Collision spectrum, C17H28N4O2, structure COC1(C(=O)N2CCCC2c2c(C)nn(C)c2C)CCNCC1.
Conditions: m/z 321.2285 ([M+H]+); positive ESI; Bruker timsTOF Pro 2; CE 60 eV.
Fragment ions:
M, 5–30 %: m/z 80.050 / 85.065 / 92.049 / 94.066 / 106.068 / 107.073 / 108.081 / 109.076 / 135.092 / 149.108 / 161.108
S, > 30 %: m/z 82.065 / 83.049 / 110.060 / 122.096 / 123.092 / 133.076 / 147.092 / 148.099 / 163.123
